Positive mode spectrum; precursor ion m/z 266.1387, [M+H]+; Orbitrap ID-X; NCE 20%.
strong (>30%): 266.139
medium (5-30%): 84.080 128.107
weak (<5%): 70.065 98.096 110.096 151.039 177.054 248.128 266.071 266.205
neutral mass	265.1314
candidate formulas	C14H19NO4 (+0.1 ppm), C12H21F2NOS (+0.9 ppm), C9H20ClN5O2 (+3.3 ppm), C11H20FNO5 (-4.3 ppm), C15H15N5 (-5.0 ppm); 8 CHNOPSFCl formulas within 5 ppm
formula	C14H19NO4
fragments	128.107 C7H14NO+, 84.080 C5H10N+
diagnostic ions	70.065 = pyrrolinium (proline/pyrrolidine immonium)
smiles	OC(COc1ccc2c(c1)OCO2)CN1CCCC1
